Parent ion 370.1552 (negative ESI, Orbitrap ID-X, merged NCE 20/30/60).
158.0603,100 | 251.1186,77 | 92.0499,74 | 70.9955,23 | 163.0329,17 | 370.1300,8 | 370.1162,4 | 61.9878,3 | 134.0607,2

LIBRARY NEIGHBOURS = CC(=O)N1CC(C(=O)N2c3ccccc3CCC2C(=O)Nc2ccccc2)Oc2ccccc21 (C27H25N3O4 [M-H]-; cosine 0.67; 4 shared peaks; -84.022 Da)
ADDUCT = [M-H]-
FORMULA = C23H21N3O2
PRECURSOR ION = C23H20N3O2-
GROUPS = amide; lactam; aniline nitrogen; benzene ring
SMILES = CC1(CC(=O)Nc2ccccc2)Nc2ccccc2C(=O)N1c1ccccc1
